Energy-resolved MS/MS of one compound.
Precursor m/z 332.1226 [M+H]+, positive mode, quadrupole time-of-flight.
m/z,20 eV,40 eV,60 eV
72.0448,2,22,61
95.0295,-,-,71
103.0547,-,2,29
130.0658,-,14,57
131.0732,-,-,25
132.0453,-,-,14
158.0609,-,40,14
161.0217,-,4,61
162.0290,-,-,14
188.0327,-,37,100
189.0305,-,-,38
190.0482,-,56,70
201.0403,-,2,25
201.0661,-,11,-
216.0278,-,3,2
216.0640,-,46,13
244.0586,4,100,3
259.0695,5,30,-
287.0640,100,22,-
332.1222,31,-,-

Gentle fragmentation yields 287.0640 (C12H10F3N2O3+) as the main ion, while stronger fragmentation makes 188.0327 (C8H5F3NO+) the main ion.
Key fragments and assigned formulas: 287.0640 C12H10F3N2O3+, 259.0695 C11H10F3N2O2+, 244.0586 C11H9F3NO2+, 216.0640 C10H9F3NO+, 201.0661 C11H9N2O2+, 201.0403 C9H6F3NO+, 190.0482 C8H7F3NO+, 188.0327 C8H5F3NO+. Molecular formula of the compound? C14H16F3N3O3. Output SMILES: CN(C)C(=O)NC1CCN(c2cccc(OC(F)(F)F)c2)C1=O.
